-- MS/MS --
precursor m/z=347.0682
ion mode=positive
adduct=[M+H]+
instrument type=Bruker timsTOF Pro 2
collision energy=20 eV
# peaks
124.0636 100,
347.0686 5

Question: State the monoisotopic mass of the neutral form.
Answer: 346.0599
Question: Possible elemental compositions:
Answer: C12H18F3O4PS (-1.8 ppm), C14H13F3N2O3S (+3.0 ppm), C10H20FN2O4PS2 (+6.7 ppm), C13H12F6O4 (-8.8 ppm), C12H13F2N4O4P (-9.6 ppm); 124 CHNOPSFCl formulas within 10 ppm
Question: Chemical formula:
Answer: C14H13F3N2O3S
Question: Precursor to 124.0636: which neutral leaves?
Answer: C8H6F3O2S
Question: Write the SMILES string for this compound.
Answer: Cc1ccc(C(F)(F)F)cc1S(=O)(=O)Nc1cccn(C)c1=O
